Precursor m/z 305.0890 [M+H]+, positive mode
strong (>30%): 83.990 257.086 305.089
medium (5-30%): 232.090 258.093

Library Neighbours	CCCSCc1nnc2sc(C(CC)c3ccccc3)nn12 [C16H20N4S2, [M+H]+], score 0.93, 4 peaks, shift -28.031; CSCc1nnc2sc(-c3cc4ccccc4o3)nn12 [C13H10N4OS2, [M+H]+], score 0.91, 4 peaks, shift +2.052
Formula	C14H16N4S2
Fragments	258.093 C13H14N4S+, 257.086 C13H13N4S+
Smiles	CSCc1nnc2sc(CCCc3ccccc3)nn12
Instrument	Orbitrap ID-X
Collision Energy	NCE 30%
